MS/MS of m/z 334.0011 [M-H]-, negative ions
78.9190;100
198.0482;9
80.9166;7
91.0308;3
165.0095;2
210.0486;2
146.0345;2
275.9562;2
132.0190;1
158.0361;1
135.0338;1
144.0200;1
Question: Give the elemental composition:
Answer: C11H12BrF2N3O2
Question: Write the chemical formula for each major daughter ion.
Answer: 198.0482 C8H6F2N3O-; 78.9190 Br-
Question: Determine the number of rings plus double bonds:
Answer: 6
Question: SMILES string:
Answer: O=C(Nc1cnc(N2CCOCC2)c(Br)c1)C(F)F
Question: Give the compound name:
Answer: N-[5-bromo-6-(morpholin-4-yl)pyridin-3-yl]-2,2-difluoroacetamide
Question: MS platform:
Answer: Bruker timsTOF Pro 2
Question: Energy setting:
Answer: 60 eV
Question: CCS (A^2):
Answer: 164.8
